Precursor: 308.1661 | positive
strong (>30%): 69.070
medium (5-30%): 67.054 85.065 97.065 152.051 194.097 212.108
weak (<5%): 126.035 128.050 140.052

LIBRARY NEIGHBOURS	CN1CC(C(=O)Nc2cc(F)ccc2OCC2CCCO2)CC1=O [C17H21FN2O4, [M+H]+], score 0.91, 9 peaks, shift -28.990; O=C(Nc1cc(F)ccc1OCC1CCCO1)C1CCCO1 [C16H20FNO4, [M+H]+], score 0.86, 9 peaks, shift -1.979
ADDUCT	[M+H]+
CANDIDATE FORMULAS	C17H22FNO3 (+1.5 ppm), C7H20F3N7O3 (+2.8 ppm), C12H26ClN5S (-3.0 ppm), C12H23ClFN5O (+4.3 ppm), C14H26FNO3S (-9.5 ppm); 21 CHNOPSFCl formulas within 10 ppm
FORMULA	C17H22FNO3
SMILES	O=C(Nc1cc(F)ccc1OCC1CCCO1)C1CCCC1
INSTRUMENT	Bruker timsTOF Pro 2
COLLISION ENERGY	40 eV
CCS	170.6
